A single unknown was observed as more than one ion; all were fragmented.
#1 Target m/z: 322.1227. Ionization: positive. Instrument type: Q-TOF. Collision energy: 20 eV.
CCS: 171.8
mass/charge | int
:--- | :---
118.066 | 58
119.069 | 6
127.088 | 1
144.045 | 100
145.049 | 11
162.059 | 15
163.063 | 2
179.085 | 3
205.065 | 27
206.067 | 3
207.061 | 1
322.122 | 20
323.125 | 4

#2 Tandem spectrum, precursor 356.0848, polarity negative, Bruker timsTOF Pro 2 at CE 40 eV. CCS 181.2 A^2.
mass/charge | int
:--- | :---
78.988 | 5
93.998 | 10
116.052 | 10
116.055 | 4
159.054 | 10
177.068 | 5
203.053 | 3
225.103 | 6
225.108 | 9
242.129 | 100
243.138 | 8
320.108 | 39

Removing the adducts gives 321.1154 from 322.1227 as [M+H]+, 321.1154 from 356.0848 as [M+Cl]-.
1. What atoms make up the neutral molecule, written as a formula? C15H19N3O3S
2. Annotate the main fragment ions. from the [M+H]+ precursor, 162.059 C6H12NO2S+, 144.045 C9H6NO+, 118.066 C8H8N+
3. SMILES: CS(=O)(=O)N1CCCC(NC(=O)c2cc3ccccc3[nH]2)C1
